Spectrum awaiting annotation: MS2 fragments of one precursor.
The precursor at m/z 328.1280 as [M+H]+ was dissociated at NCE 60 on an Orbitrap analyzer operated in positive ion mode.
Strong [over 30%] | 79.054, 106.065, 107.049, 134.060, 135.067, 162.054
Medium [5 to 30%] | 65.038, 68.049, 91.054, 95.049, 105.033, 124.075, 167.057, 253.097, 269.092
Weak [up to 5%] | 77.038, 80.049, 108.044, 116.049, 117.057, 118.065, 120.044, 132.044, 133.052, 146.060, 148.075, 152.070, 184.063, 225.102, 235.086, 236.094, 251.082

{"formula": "C17H17N3O4", "smiles": "c1(C2CC2)cc(C(=O)Nc2ccc(OCC(N)=O)cc2)cc(=O)[nH]1", "name": "N-[4-(carbamoylmethoxy)phenyl]-6-cyclopropyl-2-oxo-1,2-dihydropyridine-4-carboxamide"}
